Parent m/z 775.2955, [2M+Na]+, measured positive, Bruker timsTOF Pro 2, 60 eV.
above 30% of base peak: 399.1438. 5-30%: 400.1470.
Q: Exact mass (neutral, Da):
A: 376.1535
Q: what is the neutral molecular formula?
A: C21H20N4O3
